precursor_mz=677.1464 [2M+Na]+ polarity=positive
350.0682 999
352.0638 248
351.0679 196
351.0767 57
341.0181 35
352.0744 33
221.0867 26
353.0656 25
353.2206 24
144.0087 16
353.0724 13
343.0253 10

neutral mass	327.0775
formula	C17H14ClN3O2
instrument	Bruker timsTOF Pro 2
collision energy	40 eV
ccs	236.8
